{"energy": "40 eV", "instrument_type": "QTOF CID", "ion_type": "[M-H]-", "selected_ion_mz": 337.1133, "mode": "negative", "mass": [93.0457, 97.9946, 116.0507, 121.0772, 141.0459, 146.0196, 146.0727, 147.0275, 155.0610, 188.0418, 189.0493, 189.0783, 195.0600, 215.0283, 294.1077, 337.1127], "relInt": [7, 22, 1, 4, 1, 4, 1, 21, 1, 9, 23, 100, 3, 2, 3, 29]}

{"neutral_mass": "338.1201", "fragments": "189.0493 C10H9N2S-, 188.0418 C10H8N2S-, 97.9946 C3H2N2S-", "formula": "C18H18N4OS", "name": "N-(4-benzyl-1,3-thiazol-2-yl)-4-(propan-2-yl)pyrimidine-5-carboxamide", "smiles": "CC(C)c1ncncc1C(=O)Nc1nc(Cc2ccccc2)cs1"}
